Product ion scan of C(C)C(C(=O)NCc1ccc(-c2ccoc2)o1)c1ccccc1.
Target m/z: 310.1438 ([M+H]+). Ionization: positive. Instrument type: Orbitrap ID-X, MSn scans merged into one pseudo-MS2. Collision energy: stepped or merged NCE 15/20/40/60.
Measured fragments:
[51.0229,8] <C4H3+>|[65.0385,33] <C5H5+>|[67.0177,4] <C4H3O+>
[79.0177,4] <C5H3O+>|[81.0332,3] <C5H5O+>|[91.0541,57] <C7H7+>
[95.0126,38]|[119.0490,6] <C8H7O+>|[147.0439,100] <C9H7O2+>
